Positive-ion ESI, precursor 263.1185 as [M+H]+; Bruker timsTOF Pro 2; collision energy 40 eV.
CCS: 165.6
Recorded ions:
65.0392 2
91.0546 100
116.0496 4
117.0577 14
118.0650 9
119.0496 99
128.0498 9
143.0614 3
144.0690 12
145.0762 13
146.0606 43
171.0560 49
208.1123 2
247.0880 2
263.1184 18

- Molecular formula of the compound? C17H14N2O
- Structural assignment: Cc1cccc(C(=O)Nc2cnc3ccccc3c2)c1
- Name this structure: 3-methyl-N-(quinolin-3-yl)benzamide
